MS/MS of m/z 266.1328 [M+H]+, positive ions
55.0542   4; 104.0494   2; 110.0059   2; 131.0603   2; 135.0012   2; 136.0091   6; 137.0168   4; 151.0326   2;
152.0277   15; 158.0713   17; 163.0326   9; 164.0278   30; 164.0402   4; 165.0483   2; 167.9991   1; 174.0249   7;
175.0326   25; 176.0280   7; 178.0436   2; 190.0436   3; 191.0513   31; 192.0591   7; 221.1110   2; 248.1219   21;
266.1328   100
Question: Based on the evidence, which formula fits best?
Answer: C13H19N3OS
Question: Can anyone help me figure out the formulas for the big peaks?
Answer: 248.1219 C13H18N3S+, 175.0326 C9H7N2S+, 164.0278 C7H6N3S+, 163.0326 C8H7N2S+, 152.0277 C6H6N3S+
Question: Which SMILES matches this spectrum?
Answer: CC(C)(C)CC(O)CNc1ncnc2ccsc12
Question: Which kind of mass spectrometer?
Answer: Orbitrap ID-X, MSn scans merged into one pseudo-MS2
Question: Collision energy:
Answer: NCE 20/40/45/60 merged
